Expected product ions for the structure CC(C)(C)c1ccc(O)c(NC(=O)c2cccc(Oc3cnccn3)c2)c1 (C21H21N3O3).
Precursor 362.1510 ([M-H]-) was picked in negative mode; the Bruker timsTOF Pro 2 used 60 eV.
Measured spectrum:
strong (>30%): 174.0566 [C10H8NO2-]
medium (5-30%): 328.1097 [C20H14N3O2-] 190.0881 [C11H12NO2-] 95.0253 [C4H3N2O-]
weak (<5%): 250.0878 [C16H12NO2-]
